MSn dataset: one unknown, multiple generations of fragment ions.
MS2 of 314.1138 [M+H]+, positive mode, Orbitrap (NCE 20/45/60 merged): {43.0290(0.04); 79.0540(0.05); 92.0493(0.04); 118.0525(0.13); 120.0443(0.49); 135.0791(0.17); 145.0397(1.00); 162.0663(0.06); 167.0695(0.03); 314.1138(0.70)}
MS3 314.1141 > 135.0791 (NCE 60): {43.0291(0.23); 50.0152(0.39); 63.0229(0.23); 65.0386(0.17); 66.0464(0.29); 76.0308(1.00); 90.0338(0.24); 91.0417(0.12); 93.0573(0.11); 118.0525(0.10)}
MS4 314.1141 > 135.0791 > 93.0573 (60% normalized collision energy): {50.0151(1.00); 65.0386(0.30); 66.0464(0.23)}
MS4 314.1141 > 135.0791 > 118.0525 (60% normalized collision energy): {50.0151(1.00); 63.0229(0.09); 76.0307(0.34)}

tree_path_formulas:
C16H16N3O4+ -(C9H7O4)-> C7H9N3+ -(CH2N2)-> C6H7N+
C16H16N3O4+ -(C9H7O4)-> C7H9N3+ -(H3N)-> C7H6N2+
{"formula": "C16H15N3O4", "class": "Phenylpropanoids and polyketides > Depsides and depsidones", "smiles": "NC(N)=Nc1ccc(C(=O)Oc2ccc(CC(=O)O)cc2)cc1"}
